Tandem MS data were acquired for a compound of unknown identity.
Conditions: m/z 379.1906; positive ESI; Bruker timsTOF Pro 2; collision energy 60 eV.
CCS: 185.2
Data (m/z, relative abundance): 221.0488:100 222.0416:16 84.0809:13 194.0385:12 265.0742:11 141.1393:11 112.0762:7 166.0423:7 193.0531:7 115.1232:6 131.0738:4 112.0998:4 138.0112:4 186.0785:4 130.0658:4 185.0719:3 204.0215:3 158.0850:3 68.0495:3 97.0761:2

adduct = [M+H]+
neutral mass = 378.1823
precursor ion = C19H28ClN4O2+
fragments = 265.0742 C13H14ClN2O2+; 221.0488 C11H10ClN2O+; 194.0385 C10H9ClNO+; 193.0531 C10H10ClN2+; 166.0423 C9H9ClN+; 141.1393 C8H17N2+; 112.0762 C6H10NO+; 84.0809 C5H10N+
formula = C19H27ClN4O2
rdbe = 8
groups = amide, lactam, tertiary amine, benzene ring, piperazine, aryl chloride
smiles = CCN1CCN(CCNC(=O)C2CCN(c3cccc(Cl)c3)C2=O)CC1
name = 1-(3-chlorophenyl)-N-[2-(4-ethylpiperazin-1-yl)ethyl]-2-oxopyrrolidine-3-carboxamide
